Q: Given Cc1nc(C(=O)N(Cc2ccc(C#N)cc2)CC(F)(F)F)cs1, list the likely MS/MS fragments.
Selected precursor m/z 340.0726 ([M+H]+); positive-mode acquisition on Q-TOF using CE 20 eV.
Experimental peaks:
(89.040, 2)
(116.050, 100)
(126.002, 67) (C5H4NOS+)
(215.064, 11)
(340.074, 20) (C15H13F3N3OS+)
